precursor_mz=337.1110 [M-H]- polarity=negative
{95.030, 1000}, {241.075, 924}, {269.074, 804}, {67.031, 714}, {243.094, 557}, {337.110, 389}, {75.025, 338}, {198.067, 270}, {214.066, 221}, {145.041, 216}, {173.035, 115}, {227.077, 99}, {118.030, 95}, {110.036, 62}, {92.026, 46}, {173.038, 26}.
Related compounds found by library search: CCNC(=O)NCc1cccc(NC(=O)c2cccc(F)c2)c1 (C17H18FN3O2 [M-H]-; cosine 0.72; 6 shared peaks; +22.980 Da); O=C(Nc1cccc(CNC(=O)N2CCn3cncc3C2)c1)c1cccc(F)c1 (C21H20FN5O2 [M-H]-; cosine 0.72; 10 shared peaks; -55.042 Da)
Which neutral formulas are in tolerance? C19H19N2O2P (-0.4 ppm), C18H15FN4O2 (+1.1 ppm), C14H23FO6S (-4.9 ppm), C14H24Cl2N2O3 (+5.6 ppm), C11H20FN4O5P (+8.1 ppm); 72 CHNOPSFCl formulas within 10 ppm
So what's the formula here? C18H15FN4O2
Formula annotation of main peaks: 269.074 C15H10FN2O2-; 241.075 C12H9N4O2-; 95.030 C6H4F-
Degree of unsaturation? 13
Can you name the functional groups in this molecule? amide; benzene ring; pyrazole; aryl fluoride
SMILES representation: O=C(NCc1cccc(NC(=O)c2cccc(F)c2)c1)c1cn[nH]c1
Instrument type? Bruker timsTOF Pro 2
Energy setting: 40 eV
CCS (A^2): 179.4
